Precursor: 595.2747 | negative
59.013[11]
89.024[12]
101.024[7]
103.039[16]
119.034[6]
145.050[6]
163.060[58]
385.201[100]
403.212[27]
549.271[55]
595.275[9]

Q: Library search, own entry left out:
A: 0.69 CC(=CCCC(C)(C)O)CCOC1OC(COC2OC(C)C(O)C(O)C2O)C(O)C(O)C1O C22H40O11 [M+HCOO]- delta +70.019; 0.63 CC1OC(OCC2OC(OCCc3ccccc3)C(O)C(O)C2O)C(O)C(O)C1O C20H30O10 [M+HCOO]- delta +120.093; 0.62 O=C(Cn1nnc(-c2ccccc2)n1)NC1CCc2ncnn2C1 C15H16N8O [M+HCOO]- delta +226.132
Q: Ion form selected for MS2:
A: [M+HCOO]-
Q: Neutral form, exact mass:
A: 550.2778
Q: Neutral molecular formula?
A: C29H42O10
Q: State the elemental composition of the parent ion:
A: C30H43O12-
Q: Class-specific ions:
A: 59.013 = acetate or sugar cross-ring ion
Q: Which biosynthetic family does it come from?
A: Terpenoids > Steroids > Cardenolides
Q: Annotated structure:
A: CC1OC(OC2CCC3(C=O)C4CCC5(C)C(C6=CC(=O)OC6)CCC5(O)C4CCC3(O)C2)C(O)C(O)C1O
Q: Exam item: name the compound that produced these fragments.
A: Convallatoxin
Q: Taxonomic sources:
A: Convallaria majalis, Antiaris toxicaria, Streblus asper, among others
Q: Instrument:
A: Orbitrap ID-X
Q: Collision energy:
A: NCE 20%
